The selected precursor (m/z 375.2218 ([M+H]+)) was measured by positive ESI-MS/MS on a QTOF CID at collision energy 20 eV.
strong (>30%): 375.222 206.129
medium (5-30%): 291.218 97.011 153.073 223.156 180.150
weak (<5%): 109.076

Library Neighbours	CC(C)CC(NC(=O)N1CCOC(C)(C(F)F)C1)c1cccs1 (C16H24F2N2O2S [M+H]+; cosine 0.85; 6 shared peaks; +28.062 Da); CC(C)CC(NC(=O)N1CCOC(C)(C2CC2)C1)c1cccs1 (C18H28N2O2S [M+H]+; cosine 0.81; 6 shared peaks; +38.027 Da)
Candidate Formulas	C14H29F3N4O4 (+1.2 ppm), C20H30N4OS (+1.3 ppm), C16H30N4O6 (-5.4 ppm); 47 CHNOPSFCl formulas within 10 ppm
Formula	C20H30N4OS
Fragments	291.218 C16H27N4O+, 206.129 C11H16N3O+, 97.011 C5H5S+
Rdbe	8
Smiles	CC(C)CC(NC(=O)N1Cc2cnn(C)c2CC(C)(C)C1)c1cccs1
